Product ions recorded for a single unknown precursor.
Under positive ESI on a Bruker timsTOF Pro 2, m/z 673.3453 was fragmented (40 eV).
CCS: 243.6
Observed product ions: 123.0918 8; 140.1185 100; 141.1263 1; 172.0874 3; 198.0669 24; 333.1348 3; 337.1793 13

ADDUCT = [2M+H]+
FORMULA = C18H20N6O
SMILES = Cc1cc(CC(C)NC(=O)Nc2ccc(-c3ccccc3)nn2)n[nH]1
NAME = 3-[1-(5-methyl-1H-pyrazol-3-yl)propan-2-yl]-1-(6-phenylpyridazin-3-yl)urea
